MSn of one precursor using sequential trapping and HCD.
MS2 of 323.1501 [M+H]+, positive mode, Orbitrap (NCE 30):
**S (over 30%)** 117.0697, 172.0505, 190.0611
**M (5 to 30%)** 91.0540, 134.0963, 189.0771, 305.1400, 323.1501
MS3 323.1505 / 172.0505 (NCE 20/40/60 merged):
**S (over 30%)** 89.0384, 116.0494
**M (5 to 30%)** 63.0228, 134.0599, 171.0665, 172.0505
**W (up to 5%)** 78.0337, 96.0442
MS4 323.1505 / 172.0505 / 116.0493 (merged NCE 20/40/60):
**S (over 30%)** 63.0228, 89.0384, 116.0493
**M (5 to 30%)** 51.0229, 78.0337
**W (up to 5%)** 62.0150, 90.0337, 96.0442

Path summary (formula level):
C18H19N4O2+, minus C9H13NO gives C9H6N3O+, minus CN2O gives C8H6N+
Q: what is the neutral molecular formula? C18H18N4O2
Identify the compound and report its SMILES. O=C(NC(CO)Cc1ccccc1)c1cc(-c2ccccn2)n[nH]1
